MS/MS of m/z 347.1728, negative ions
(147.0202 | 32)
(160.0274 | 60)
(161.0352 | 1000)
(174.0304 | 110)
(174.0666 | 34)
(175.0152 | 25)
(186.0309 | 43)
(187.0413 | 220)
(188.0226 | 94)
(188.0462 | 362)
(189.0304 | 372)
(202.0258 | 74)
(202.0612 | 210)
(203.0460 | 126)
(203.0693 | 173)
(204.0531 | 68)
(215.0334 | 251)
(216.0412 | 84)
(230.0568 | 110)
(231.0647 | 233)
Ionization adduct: [M-H]-. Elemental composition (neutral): C17H24N4O4. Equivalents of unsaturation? 8. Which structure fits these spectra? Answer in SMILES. O(C)c1cc2nc(CN(CC)CC(=O)NCC)[nH]c(=O)c2cc1OC. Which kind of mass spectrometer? Bruker timsTOF Pro 2. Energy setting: 60 eV. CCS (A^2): 189.4.
